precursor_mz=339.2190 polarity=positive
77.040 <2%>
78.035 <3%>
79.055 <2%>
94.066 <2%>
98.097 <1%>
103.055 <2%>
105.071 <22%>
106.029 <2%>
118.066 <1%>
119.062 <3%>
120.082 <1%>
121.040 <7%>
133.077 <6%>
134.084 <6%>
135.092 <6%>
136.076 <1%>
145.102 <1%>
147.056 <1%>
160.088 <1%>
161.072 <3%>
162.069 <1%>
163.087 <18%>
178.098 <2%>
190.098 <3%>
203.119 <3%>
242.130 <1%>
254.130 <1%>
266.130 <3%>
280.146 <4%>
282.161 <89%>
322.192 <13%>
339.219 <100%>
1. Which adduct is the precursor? [M+H]+
2. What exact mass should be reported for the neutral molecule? 338.2107
3. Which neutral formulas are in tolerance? C17H35FOS2 (+1.1 ppm), C10H27FN10S (-2.3 ppm), C20H26N4O (+3.1 ppm), C16H32ClFN2O2 (-5.6 ppm); 23 CHNOPSFCl formulas within 10 ppm
4. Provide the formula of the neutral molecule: C20H26N4O
5. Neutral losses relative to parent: H3N (ammonia) to 322.192
6. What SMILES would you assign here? Cc1cccc(CNC(=O)c2ccc(N3CC(C)NC(C)C3)nc2)c1
7. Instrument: Bruker timsTOF Pro 2
8. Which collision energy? stepped 20/40/60 eV
9. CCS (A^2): 198.0
